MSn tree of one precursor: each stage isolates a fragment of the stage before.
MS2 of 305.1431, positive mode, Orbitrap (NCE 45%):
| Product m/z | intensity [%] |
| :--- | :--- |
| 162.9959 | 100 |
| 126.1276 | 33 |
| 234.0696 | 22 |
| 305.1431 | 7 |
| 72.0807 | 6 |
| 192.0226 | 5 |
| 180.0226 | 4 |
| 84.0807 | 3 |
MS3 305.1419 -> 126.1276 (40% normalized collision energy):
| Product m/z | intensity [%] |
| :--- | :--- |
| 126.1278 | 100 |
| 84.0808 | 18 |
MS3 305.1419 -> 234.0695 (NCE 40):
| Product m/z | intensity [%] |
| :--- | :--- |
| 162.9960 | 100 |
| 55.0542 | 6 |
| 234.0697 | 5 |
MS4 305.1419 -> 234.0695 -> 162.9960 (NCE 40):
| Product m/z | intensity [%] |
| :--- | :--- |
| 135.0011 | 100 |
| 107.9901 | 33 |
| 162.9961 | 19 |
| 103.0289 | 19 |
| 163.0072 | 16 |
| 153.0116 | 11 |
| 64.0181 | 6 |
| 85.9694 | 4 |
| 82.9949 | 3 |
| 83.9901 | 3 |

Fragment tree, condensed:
C15H21N4OS+ -(C7H5N3OS)-> C8H16N+
C15H21N4OS+ -(C4H9N)-> C11H12N3OS+ -(C4H9N)-> C7H3N2OS+
{"adduct": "[M+H]+", "formula": "C15H20N4OS", "smiles": "O=C(NCCCCN1CCCC1)c1ccc2nsnc2c1"}
